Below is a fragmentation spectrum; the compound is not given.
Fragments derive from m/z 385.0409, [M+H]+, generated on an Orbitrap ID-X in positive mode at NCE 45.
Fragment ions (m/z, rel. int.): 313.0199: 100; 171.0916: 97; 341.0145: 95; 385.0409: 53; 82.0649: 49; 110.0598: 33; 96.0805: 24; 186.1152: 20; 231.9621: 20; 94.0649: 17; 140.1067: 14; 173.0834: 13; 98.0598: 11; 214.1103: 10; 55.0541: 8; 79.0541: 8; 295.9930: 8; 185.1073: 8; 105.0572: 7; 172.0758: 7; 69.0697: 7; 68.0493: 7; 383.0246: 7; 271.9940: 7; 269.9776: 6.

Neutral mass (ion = [M+H]+): 385.0409 - 1.0073 = 384.0336 Da.
The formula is C15H17IN2O2 (+0.4 ppm, RDBE 8).
Annotated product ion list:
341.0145 C13H14IN2O+, loss of C2H4O
313.0199 C12H14IN2+, loss of C3H4O2
171.0916 C11H11N2+, loss of C4H7IO2
110.0598 C6H8NO+, loss of C9H10INO
82.0649 C5H8N+, loss of C10H10INO2
Structure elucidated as O=C1C(N2CCOCC2)=CCCN1c1ccc(I)cc1; its formula is C15H17IN2O2.
